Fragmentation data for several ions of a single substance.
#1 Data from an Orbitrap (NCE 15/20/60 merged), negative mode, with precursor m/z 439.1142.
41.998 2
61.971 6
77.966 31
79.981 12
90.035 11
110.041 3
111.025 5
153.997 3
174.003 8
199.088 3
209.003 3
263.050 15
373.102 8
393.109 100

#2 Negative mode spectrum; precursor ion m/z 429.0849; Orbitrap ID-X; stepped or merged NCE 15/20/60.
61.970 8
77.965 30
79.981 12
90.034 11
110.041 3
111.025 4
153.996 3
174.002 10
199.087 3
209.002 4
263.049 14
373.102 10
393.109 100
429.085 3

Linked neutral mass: 394.1160 from 439.1142 as [M+HCOO]-, 394.1155 from 429.0849 as [M+Cl]-
{"formula": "C19H20F2N2O3S", "fragments": "from the [M+HCOO]- precursor, 393.109 C19H19F2N2O3S-, 263.050 C12H11N2O3S-, 90.035 C6H4N-, 79.981 H2NO2S-, 77.966 NO2S-", "smiles": "C1CCCN(C(=O)c2ccc(F)c(S(N)(=O)=O)c2)C1Cc1ccc(F)cc1"}
